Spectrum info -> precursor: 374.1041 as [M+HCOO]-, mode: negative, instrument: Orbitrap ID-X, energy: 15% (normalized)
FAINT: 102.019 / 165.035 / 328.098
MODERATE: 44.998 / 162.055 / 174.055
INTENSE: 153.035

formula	C18H16FNO4
neutral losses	CH2O2 (formic acid from the adduct) to 328.098
name	2-(4-fluorophenyl)-2-oxoethyl [(phenylacetyl)amino]acetate
smiles	O=C(Cc1ccccc1)NCC(=O)OCC(=O)c1ccc(F)cc1
